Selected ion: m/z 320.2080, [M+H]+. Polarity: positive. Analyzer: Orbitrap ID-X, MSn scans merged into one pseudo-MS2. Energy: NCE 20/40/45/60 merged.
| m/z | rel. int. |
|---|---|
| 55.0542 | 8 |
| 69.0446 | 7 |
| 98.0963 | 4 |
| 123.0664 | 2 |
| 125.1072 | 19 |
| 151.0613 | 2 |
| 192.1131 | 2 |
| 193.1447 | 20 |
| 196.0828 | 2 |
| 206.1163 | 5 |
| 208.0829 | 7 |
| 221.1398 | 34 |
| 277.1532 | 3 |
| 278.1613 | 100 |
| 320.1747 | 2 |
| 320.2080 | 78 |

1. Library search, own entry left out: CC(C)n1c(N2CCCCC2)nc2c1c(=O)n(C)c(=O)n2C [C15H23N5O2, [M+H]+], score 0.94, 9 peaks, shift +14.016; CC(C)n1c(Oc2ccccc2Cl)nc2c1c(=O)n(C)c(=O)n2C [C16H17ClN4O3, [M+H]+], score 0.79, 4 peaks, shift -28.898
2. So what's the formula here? C16H25N5O2
3. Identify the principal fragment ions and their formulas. 278.1613 C13H20N5O2+; 208.0829 C8H10N5O2+; 55.0542 C4H7+
4. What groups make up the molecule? imidazole; pyrimidine
5. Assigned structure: CCCn1c(N2CCCCCC2)nc2c1c(=O)n(C)c(=O)n2C
